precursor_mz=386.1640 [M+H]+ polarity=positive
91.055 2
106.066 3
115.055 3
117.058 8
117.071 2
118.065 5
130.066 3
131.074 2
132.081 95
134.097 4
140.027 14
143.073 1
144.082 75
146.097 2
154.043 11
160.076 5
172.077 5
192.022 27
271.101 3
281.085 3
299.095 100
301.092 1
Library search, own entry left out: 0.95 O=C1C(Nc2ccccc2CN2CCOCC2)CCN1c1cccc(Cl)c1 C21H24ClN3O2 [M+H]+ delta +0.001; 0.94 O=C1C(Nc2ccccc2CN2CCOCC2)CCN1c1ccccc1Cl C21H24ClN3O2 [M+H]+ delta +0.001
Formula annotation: C21H24ClN3O2
Assigned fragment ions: 299.095 C17H16ClN2O+; 192.022 C10H7ClNO+; 172.077 C11H10NO+; 154.043 C8H9ClN+; 144.082 C10H10N+; 140.027 C7H7ClN+; 132.081 C9H10N+; 117.058 C8H7N+
What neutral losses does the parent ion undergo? C4H9NO (morpholine) to 299.095
Unsaturation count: 11
Predicted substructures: lactam; tertiary amine; aniline nitrogen; benzene ring; morpholine; aryl chloride
Resolved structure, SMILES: O=C1C(Nc2ccccc2CN2CCOCC2)CCN1c1ccc(Cl)cc1
Instrument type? Bruker timsTOF Pro 2
Collision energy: 40 eV
CCS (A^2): 190.3
